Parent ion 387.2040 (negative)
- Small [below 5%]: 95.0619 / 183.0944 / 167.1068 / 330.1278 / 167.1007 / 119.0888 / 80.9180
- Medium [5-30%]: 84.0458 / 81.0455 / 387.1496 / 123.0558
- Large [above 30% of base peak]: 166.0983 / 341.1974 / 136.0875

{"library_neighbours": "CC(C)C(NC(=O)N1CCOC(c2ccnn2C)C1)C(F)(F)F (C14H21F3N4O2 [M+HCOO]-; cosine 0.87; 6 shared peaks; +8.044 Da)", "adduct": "[M+HCOO]-", "neutral_mass": "342.2056", "formula": "C19H26N4O2", "neutral_losses": "CH2O2 (formic acid from the adduct) to 341.1974", "smiles": "Cc1cc(C)c(CNC(=O)N2CCOC(c3ccnn3C)C2)c(C)c1", "instrument": "Bruker timsTOF Pro 2", "collision_energy": "stepped 20/40/60 eV", "ccs": "198.7"}
